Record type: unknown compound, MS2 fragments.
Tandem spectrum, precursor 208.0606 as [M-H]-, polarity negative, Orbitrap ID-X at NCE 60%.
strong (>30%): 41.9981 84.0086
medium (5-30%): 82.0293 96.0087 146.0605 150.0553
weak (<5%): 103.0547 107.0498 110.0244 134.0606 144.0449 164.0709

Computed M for [M-H]-: 208.0606 + 1.0073 = 209.0679
Against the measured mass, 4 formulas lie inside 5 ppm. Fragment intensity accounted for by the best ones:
C5H12ClN5O2 -0.4 ppm, 80%
C11H12FNS +2.0 ppm, 1%
C8H13F2NOS -3.4 ppm, 40%
C10H11NO4 -4.5 ppm, 100%
Discriminating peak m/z 146.0605: C10H11NO4 explains as C9H8NO-; C5H12ClN5O2 has no candidate.
The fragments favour C10H11NO4 (-4.5 ppm; RDBE 6).
The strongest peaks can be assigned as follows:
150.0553 C8H8NO2-, loss of C2H2O2
146.0605 C9H8NO-, loss of CH2O3
96.0087 C4H2NO2-, loss of C6H8O2
84.0086 C3H2NO2-, loss of C7H8O2
41.9981 CNO-, loss of C9H10O3; cyanate
For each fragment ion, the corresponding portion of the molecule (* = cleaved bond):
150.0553 *N1C(=O)C2CC=CCC2C1=O
In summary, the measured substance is O=C1C2CC=CCC2C(=O)N1CC(=O)O, of composition C10H11NO4.
